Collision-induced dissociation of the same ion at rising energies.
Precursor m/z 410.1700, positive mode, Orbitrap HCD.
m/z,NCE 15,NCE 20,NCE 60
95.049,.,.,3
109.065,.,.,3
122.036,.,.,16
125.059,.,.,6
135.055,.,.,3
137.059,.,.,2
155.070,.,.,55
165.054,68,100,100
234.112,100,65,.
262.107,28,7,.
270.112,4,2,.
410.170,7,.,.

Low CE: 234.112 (C13H16NO3+) most intense. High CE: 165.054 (C9H9O3+) most intense.
1. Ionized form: [M+H]+
2. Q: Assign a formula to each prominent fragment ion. 234.112 C13H16NO3+; 165.054 C9H9O3+; 122.036 C7H6O2+
3. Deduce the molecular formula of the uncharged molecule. C22H23N3O5
4. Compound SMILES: C1CCN(C(=O)c2c(OC)cccc2OC)C1c1nc(-c2ccc(OC)cc2)no1
5. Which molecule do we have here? 5-[1-(2,6-DIMETHOXYBENZOYL)PYRROLIDIN-2-YL]-3-(4-METHOXYPHENYL)-1,2,4-OXADIAZOLE
